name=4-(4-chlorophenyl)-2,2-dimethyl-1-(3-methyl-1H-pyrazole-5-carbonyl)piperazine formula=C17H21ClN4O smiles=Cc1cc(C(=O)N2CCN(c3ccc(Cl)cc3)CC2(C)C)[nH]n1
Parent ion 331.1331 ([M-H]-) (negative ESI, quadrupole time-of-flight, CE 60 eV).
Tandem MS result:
81.0463  0.49 = C4H5N2-, 114.0342  0.07 = C8H4N-, 123.0567  0.03 = C6H7N2O-, 150.0118  1.00 = C8H5ClN-, 150.0679  0.12 = C7H8N3O-
CCS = 187.3
